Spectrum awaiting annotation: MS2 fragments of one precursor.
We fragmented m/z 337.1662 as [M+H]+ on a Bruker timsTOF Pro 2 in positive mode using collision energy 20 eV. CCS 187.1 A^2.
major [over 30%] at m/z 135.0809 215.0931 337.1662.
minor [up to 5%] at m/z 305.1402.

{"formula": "C19H20N4O2", "smiles": "COc1ccc(CNc2ccc(-c3nc(C)cc(=O)[nH]3)cn2)cc1C"}
